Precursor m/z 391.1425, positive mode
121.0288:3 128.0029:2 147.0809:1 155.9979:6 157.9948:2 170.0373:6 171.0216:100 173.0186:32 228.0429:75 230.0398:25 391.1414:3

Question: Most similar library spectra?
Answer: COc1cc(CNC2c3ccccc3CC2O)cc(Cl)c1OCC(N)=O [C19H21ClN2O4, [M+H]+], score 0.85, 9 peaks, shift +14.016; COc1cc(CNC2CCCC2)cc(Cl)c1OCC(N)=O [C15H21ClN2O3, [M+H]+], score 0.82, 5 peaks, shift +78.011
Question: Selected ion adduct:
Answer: [M+H]+
Question: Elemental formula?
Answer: C20H23ClN2O4
Question: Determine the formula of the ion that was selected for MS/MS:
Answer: C20H24ClN2O4+
Question: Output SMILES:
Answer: C(N)(=O)COc1c(Cl)cc(CNCC2CCOc3ccccc32)cc1OC
Question: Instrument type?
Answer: Bruker timsTOF Pro 2
Question: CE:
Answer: 20/40/60 eV combined
Question: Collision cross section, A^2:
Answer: 190.2
